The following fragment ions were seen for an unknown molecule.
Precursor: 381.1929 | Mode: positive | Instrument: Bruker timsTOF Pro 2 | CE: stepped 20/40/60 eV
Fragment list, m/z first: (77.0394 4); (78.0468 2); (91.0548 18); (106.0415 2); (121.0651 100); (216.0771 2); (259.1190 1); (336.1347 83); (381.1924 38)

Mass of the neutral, [M+H]+ basis: 381.1929 - 1.0073 = 380.1856 Da
There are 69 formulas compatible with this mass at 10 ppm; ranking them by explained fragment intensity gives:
C14H24N10OS +0.3 ppm, 100%
C18H25FN4O4 -0.9 ppm, 100%
C21H24N4O3 +2.1 ppm, 100%
C19H29N2O4P -2.3 ppm, 100%
Fragments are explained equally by C21H24N4O3 and C14H24N10OS; identified formula C21H24N4O3 (+2.1 ppm, RDBE 12).
Product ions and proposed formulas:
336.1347 C19H18N3O3+, loss of dimethylamine or ethylamine (C2H7N)
121.0651 C8H9O+, loss of C13H16N4O2
91.0548 C7H7+, loss of C14H18N4O3; benzyl/tropylium
77.0394 C6H5+, loss of C15H20N4O3; phenyl
Spectrum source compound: COc1cccc(CN(CCN(C)C)C(=O)c2cc(-c3cccnc3)on2)c1, C21H24N4O3.
